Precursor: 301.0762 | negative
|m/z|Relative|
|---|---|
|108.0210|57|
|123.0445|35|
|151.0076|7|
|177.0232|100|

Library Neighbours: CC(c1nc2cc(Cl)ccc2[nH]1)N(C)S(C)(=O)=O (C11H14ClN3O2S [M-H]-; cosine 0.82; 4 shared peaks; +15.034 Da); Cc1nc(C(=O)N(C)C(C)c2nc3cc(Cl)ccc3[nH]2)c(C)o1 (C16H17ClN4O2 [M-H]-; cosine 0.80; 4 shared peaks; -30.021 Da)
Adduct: [M-H]-
Candidate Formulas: C14H14N4O2S (-0.9 ppm), C12H8F2N8 (-1.7 ppm), C11H12F2N4O4 (+2.7 ppm), C9H17F3N4S2 (-4.0 ppm), C11H20F2O3S2 (+4.2 ppm); 26 CHNOPSFCl formulas within 5 ppm
Formula: C14H14N4O2S
Fragments: 177.0232 C7H5N4S-, 123.0445 C7H7O2-
Class: Organoheterocyclic compounds / Imidazopyrimidines
Smiles: n1c[nH]c2c(SCCOc3ccc(OC)cc3)ncnc12
Instrument: Orbitrap ID-X
Collision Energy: 30% (normalized)
